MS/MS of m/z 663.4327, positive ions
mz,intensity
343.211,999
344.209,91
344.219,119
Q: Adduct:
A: [2M+Na]+
Q: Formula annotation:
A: C17H28N4O2
Q: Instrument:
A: Bruker timsTOF Pro 2
Q: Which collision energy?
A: 60 eV
Q: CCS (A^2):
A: 282.7
